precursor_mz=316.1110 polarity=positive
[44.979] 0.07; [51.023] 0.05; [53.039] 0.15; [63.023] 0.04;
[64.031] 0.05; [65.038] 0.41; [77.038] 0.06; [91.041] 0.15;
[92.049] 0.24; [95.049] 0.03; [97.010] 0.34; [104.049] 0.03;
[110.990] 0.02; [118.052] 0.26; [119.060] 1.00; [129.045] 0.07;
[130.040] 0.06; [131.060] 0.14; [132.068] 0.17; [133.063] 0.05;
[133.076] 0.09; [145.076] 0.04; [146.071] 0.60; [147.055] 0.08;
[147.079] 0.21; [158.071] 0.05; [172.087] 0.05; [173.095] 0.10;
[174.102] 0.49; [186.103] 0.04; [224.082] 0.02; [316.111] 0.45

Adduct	[M+H]+
Formula	C16H17N3O2S
Groups	ketone; alcohol; benzene ring; thiophene; imidazole
Smiles	O=C(Cn1c(NCCCO)nc2ccccc21)c1cccs1
Instrument	Orbitrap ID-X, MSn scans merged into one pseudo-MS2
Collision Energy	NCE 20/40/60 merged
